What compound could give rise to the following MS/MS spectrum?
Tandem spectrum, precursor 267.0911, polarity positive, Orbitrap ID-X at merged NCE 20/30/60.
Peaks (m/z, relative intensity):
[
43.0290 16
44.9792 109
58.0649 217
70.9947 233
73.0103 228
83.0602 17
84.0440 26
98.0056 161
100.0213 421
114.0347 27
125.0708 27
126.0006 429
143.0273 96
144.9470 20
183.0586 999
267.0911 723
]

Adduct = [M+H]+
Fragments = 183.0586 C8H11N2OS+, 126.0006 C5H4NOS+, 100.0213 C4H6NS+, 98.0056 C4H4NS+, 58.0649 C3H8N+
Formula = C11H14N4O2S
Rdbe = 7
Smiles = c1(C(C)(C)NC(=O)c2scnc2C)noc(C)n1
